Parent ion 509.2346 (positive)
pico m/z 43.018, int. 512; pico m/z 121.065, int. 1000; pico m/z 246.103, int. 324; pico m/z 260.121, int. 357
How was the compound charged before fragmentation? [M+H]+
Neutral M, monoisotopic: 508.2273
What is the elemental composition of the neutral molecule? C27H34F2O7
Deduce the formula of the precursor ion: C27H35F2O7+
Which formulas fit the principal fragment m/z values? 260.121 C16H17FO2+; 121.065 C8H9O+; 43.018 C2H3O+
What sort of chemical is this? Steroids and steroid derivatives / Pregnane steroids
Output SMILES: CCCC(=O)OC1(C(=O)COC(C)=O)CCC2C3CC(F)C4=CC(=O)C=CC4(C)C3(F)C(O)CC21C
Identify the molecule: difluprednate
Instrument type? Orbitrap ID-X
Energy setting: NCE 60
